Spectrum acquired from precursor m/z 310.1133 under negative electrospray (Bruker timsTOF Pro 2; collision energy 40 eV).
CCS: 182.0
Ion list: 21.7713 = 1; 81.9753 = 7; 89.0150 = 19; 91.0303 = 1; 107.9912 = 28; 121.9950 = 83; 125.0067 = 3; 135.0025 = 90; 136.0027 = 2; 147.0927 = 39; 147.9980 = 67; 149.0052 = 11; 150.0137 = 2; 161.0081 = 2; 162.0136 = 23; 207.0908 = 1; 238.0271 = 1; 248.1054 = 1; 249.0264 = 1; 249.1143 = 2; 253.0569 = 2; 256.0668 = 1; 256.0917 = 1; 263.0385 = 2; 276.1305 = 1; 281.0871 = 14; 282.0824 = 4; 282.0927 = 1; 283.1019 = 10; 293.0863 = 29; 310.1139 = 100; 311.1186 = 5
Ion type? [M-H]-. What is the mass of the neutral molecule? 311.1205. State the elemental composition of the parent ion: C16H16N5S-. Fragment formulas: 293.0863 C16H13N4S-; 283.1019 C15H15N4S-; 281.0871 C15H13N4S-; 162.0136 C7H4N3S-; 147.9980 C6H2N3S-; 147.0927 C9H11N2-; 135.0025 C6H3N2S-; 89.0150 C5HN2-. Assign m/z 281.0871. C15H13N4S-. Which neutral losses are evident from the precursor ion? H3N (ammonia) to 293.0863; CHN (hydrogen cyanide) to 283.1019. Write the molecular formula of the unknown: C16H17N5S. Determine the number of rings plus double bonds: 11. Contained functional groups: aniline nitrogen; pyridine; pyrrolidine; thiophene; pyrimidine. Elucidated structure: c12ccsc1ncnc2NCc1ccc(N2CCCC2)nc1.
